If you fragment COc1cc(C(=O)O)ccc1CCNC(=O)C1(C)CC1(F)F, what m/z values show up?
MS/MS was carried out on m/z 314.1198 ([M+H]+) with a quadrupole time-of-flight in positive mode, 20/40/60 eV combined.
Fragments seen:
71.0298 : 13.1
77.0391 : 25.5
79.0548 : 20.8
91.0358 : 48.7
91.0547 : 11.1
103.0548 : 28.6
105.0704 : 34.1
118.0418 : 7.4
119.0309 : 22.9
121.0649 : 5.8
131.0497 : 8.1
133.0653 : 10.7
135.0809 : 8.8
149.0602 : 40.2
161.0602 : 70.7
164.0474 : 5.6
178.0868 : 10.8
179.0709 : 100.0
296.1098 : 59.7
314.1205 : 23.3
CCS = 171.0
